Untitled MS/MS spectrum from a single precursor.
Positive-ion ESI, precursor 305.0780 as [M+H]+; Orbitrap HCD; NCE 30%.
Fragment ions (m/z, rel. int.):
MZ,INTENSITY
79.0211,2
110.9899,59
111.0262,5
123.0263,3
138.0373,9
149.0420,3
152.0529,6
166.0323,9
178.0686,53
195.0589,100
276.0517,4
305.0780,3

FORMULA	C15H16N2OS2
SMILES	O=C(c1ccsc1)N1CC(N2CCc3sccc3C2)C1
